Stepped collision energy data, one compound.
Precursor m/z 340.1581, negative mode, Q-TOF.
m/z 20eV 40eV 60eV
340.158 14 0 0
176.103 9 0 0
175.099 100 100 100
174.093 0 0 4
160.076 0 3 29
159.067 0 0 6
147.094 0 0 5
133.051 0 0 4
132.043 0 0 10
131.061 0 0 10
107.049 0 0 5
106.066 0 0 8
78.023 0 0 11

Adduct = [M-H]-
Formula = C18H20FN5O
Smiles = CC(C)c1nnc2ccc(NC(=O)NCCc3cccc(F)c3)cn12
